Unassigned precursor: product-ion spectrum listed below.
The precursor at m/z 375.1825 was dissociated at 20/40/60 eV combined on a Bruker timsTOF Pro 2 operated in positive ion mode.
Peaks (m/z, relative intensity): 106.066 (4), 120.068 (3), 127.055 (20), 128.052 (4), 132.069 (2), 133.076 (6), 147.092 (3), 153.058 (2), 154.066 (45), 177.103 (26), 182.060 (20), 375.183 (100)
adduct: [M+H]+
formula: C22H22N4O2
smiles: O=C(NCc1cccc(N2CCOCC2)n1)c1cncc(-c2ccccc2)c1
name: N-{[6-(morpholin-4-yl)pyridin-2-yl]methyl}-5-phenylpyridine-3-carboxamide
